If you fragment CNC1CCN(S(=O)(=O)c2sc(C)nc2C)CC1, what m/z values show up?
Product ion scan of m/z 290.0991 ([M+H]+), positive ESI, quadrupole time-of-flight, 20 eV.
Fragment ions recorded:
strong (>30%): 175.984 [C5H6NO2S2+] 205.011 [C6H9N2O2S2+] 259.057 [C10H15N2O2S2+] 290.100 [C11H20N3O2S2+]
medium (5-30%): 177.070 [C6H13N2O2S+]
weak (<5%): 112.022 [C5H6NS+] 114.038 [C5H8NS+] 154.069 195.096
